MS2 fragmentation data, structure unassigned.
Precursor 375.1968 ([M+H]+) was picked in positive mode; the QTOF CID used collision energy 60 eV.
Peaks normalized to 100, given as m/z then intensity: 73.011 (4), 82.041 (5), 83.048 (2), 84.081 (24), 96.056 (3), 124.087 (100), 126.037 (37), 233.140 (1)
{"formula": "C18H26N6OS", "smiles": "Cc1cnc(C(C)NC(=O)N2CCCCC2c2nnc3n2CCCC3)s1"}
